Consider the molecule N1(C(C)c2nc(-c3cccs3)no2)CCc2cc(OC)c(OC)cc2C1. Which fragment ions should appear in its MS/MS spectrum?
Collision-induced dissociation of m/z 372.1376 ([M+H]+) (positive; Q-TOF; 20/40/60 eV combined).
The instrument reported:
| Mass | Relative intensity | annotation |
| ----- | ----- | ----- |
| 220.1340 | 100 | C13H18NO2+ |
| 177.0915 | 8 | C11H13O2+ |
| 165.0914 | 8 | C10H13O2+ |
| 146.0728 | 5 |  |
| 164.0834 | 4 |  |
| 179.1062 | 3 | C11H15O2+ |
| 204.1024 | 3 | C12H14NO2+ |
| 174.0920 | 3 | C11H12NO+ |
